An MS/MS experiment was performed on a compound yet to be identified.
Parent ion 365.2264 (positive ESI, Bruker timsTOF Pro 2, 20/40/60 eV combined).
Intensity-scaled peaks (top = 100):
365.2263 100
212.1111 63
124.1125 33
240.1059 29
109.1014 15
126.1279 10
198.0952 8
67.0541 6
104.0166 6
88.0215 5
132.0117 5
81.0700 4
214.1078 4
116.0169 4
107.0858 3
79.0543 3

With [M+H]+ as the ion type, we get M = 365.2264 - 1.0073 = 364.2191.
Of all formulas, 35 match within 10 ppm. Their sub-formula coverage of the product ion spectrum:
C17H33FN2O3S -1.3 ppm, 83%
C20H32N2O2S +1.9 ppm, 98%
C12H28N8O5 +2.4 ppm, 90%
C13H29FN8OS +6.1 ppm, 81%
C20H32N2O2S explains m/z 104.0166 as C3H6NOS+, a fragment for which C12H28N8O5 has no subformula.
Scoring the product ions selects C20H32N2O2S (mass error +1.9 ppm, RDBE 6).
MS2 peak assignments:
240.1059 C12H18NO2S+, loss of C8H15N
212.1111 C11H18NOS+, loss of C9H15NO
198.0952 C10H16NOS+, loss of C10H17NO
126.1279 C8H16N+, loss of C12H17NO2S
124.1125 C8H14N+, loss of C12H19NO2S
109.1014 C8H13+, loss of C12H20N2O2S
104.0166 C3H6NOS+, loss of C17H27NO
88.0215 C3H6NS+, loss of C17H27NO2
67.0541 C5H7+, loss of C15H26N2O2S
Answer: 1-(octahydro-1H-indol-1-yl)-2-{[2-(octahydro-1H-indol-1-yl)-2-oxoethyl]sulfanyl}ethan-1-one; C20H32N2O2S; C12CCCCC1N(C(=O)CSCC(=O)N1CCC3CCCCC31)CC2
